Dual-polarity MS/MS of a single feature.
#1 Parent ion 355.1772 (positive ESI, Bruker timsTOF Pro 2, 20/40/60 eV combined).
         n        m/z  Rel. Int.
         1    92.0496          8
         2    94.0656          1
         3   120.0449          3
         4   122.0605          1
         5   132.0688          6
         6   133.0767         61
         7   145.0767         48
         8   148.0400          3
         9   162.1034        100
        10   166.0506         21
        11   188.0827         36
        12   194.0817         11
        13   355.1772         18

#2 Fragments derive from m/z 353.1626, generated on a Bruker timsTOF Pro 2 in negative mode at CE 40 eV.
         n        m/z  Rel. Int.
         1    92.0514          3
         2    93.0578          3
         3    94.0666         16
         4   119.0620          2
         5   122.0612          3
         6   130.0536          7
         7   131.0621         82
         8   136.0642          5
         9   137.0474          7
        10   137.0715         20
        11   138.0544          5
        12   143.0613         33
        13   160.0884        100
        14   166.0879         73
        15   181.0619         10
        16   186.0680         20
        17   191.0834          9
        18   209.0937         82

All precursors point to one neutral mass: 354.1699 from 355.1772 as [M+H]+; 354.1699 from 353.1626 as [M-H]-.
1. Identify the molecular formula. C19H22N4O3
2. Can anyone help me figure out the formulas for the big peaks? from the [M-H]- precursor, 209.0937 C10H13N2O3-; 166.0879 C9H12NO2-; 160.0884 C9H10N3-; 143.0613 C9H7N2-; 131.0621 C8H7N2-
3. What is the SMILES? CCOC(=O)c1c(C)[nH]c(C(=O)NCCc2nc3ccccc3[nH]2)c1C
